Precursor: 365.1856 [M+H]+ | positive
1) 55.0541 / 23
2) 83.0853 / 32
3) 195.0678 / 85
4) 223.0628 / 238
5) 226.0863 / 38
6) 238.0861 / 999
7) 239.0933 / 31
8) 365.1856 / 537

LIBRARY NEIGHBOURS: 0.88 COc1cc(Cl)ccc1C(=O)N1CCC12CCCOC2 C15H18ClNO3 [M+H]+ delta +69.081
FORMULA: C22H24N2O3
RDBE: 12
SMILES: COc1ccc2oc(-c3ccc(CNC(=O)C4CCCCC4)cc3)nc2c1
INSTRUMENT: Orbitrap ID-X
COLLISION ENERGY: stepped or merged NCE 20/45/60
